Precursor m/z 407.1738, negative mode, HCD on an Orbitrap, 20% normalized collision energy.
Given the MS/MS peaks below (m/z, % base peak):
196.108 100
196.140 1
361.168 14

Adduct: [M+HCOO]-
Candidate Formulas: C18H23FN4O3 (+0.5 ppm), C11H23FN10OS (-1.4 ppm), C17H27FO7 (+4.2 ppm), C15H29F3O4S (+4.8 ppm); 32 CHNOPSFCl formulas within 5 ppm
Formula: C18H23FN4O3
Groups: imide; urea; benzene ring; pyrrolidine; aryl fluoride
Smiles: CCc1ccc(NC(=O)N2CCC3(C2)NC(=O)N(C(C)C)C3=O)cc1F
